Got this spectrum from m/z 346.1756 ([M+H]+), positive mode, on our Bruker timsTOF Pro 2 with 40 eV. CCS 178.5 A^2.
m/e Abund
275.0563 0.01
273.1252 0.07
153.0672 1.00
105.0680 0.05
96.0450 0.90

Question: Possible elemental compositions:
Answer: C14H27F3NO3P (+0.7 ppm), C18H23N3O4 (-1.5 ppm), C10H25ClFN7O3 (-2.4 ppm); 47 CHNOPSFCl formulas within 10 ppm
Question: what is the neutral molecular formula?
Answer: C18H23N3O4
Question: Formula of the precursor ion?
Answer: C18H24N3O4+
Question: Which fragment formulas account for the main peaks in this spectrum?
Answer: 153.0672 C7H9N2O2+, 105.0680 C8H9+, 96.0450 C5H6NO+
Question: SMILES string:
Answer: O(C)c1cccc(C2CN(Cc3cn(C)c(=O)n(C)c3=O)CCO2)c1
